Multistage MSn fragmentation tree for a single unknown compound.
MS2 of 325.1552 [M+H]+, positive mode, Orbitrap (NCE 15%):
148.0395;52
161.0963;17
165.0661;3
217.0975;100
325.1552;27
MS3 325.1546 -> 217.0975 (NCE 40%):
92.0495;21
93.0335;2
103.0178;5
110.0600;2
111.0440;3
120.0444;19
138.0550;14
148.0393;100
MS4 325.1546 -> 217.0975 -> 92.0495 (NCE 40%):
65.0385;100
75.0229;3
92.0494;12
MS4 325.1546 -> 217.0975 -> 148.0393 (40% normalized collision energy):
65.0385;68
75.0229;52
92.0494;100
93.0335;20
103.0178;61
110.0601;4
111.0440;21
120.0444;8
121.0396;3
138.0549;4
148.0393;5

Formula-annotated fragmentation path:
C19H21N2O3+ -(C7H8O)-> C12H13N2O2+ -(C6H7NO2)-> C6H6N+
C19H21N2O3+ -(C7H8O)-> C12H13N2O2+ -(C4H7N)-> C8H6NO2+
formula	C19H20N2O3
smiles	COc1ccccc1C1CCCN1C(=O)c1cccc(C(N)=O)c1
